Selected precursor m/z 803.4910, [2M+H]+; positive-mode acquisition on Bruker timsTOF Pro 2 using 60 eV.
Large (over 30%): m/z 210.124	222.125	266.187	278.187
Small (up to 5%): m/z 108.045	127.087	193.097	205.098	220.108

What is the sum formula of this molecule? C21H31N5O3. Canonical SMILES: COCCn1cc(C2C(CNC(=O)c3cccn3C)CC(=O)N2C(C)(C)C)cn1.
